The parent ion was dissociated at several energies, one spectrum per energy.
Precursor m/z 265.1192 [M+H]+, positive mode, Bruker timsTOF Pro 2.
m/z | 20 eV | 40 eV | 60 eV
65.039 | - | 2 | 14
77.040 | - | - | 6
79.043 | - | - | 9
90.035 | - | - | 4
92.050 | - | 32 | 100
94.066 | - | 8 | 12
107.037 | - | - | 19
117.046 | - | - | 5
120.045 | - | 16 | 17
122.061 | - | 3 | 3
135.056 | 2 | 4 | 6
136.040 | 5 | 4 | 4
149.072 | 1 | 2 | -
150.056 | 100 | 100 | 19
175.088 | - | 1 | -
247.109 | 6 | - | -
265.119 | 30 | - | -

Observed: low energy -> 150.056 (C8H8NO2+) base peak; high energy -> 92.050 (C6H6N+) base peak.
{"formula": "C13H16N2O4", "name": "(1s,3s)-3-(2-methoxy-6-methylpyridine-3-amido)cyclobutane-1-carboxylic acid", "smiles": "COc1nc(C)ccc1C(=O)NC1CC(C(=O)O)C1"}
